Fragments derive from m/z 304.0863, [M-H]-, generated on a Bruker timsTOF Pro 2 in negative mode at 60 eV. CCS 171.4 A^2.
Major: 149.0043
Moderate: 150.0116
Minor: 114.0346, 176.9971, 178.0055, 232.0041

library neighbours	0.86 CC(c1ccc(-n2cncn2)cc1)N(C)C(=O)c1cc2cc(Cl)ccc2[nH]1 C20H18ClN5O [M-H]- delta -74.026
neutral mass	305.0931
candidate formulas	C15H16ClN3O2 (+1.5 ppm), C13H15N5O2S (-3.5 ppm), C11H9F2N9 (-4.3 ppm), C10H17Cl2N7 (+4.4 ppm), C11H20N3O3PS (-8.9 ppm); 50 CHNOPSFCl formulas within 10 ppm
formula	C15H16ClN3O2
fragments	176.9971 C9H4ClNO-, 150.0116 C8H5ClN-, 149.0043 C8H4ClN-, 114.0346 C8H4N-
rdbe	9
smiles	C(=O)(c1cc2cc(Cl)ccc2[nH]1)N1CCCN(C)C(=O)C1
